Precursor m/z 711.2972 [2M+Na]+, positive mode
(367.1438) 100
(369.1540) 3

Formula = C19H21FN2O3
Instrument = Bruker timsTOF Pro 2
Collision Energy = 40 eV
Ccs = 254.8
